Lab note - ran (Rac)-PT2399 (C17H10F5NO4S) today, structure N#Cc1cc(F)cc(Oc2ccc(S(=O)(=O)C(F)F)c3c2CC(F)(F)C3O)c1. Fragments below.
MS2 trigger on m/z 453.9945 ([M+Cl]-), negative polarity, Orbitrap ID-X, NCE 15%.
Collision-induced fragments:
> 30 %: 398.010,453.993 | 5–30 %: 136.020,348.013,418.016 | ≤ 5 %: 368.019
